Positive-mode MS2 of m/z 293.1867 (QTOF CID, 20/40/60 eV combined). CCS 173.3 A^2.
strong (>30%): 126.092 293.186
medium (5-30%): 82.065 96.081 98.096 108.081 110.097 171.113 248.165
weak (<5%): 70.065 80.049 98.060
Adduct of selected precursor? [M+H]+
Proposed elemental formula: C16H24N2O3
Annotation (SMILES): CCc1cccc(OCCN2CCCC(O)(C(N)=O)C2)c1
